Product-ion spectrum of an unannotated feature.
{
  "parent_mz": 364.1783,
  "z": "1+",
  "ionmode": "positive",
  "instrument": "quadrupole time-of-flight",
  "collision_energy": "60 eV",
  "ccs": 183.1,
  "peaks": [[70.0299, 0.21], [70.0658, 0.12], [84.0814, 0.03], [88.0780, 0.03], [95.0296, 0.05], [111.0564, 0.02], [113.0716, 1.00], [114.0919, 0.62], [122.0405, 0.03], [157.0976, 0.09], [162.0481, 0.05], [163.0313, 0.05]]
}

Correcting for [M+H]+, the parent compound comes out at 364.1783 - 1.0073 = 363.1710 Da.
formula_candidates=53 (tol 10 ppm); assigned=C17H22FN5O3; error=+1.0 ppm; rdbe=9
Top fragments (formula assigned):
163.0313 C8H4FN2O+, loss of C9H19N3O2
162.0481 C8H5FN3+, loss of C9H18N2O3
157.0976 C7H13N2O2+, loss of C10H10FN3O
114.0919 C6H12NO+, loss of C11H11FN4O2
113.0716 C5H9N2O+, loss of C12H14FN3O2
95.0296 C6H4F+, loss of C11H19N5O3
84.0814 C5H10N+, loss of C12H13FN4O3
70.0658 C4H8N+, loss of C13H15FN4O3
70.0299 C3H4NO+, loss of C14H19FN4O2
Likely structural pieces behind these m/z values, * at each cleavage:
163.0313 *c1nc(-c2cccc(F)c2)no1
157.0976 *C(=O)NCCN1CCOCC1
114.0919 *CCN1CCOCC1
113.0716 *CCNC(=O)NC(*)C
Identified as CC(NC(=O)NCCN1CCOCC1)c1nc(-c2cccc(F)c2)no1 (molecular formula C17H22FN5O3).
